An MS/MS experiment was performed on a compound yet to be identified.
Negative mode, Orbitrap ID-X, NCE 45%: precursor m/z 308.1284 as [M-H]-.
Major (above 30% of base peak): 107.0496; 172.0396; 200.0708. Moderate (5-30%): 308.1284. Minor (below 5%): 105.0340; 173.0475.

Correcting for [M-H]-, the parent compound comes out at 308.1284 + 1.0073 = 309.1357 Da.
Against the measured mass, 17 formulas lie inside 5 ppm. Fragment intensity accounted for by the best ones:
C14H20ClN5O +0.1 ppm, 80%
C13H20N5O2P +0.7 ppm, 100%
C9H17F2N7O3 -1.4 ppm, 100%
C12H16FN7O2 +2.3 ppm, 100%
C19H19NO3 -2.6 ppm, 100%
Coverage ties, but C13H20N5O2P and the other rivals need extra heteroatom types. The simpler C19H19NO3 is right (-2.6 ppm; RDBE 11).
Fragment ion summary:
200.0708 C12H10NO2-, loss of C7H8O
172.0396 C10H6NO2-, loss of C9H12O
107.0496 C7H7O-, loss of C12H11NO2
Substructure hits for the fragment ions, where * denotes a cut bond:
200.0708 *CCCc1c(O)[nH]c2ccccc2c1=O
172.0396 *Cc1c(O)[nH]c2ccccc2c1=O
107.0496 *OCc1ccccc1
All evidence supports C19H19NO3 with the connectivity O=c1c(CCCOCc2ccccc2)c(O)[nH]c2ccccc12.
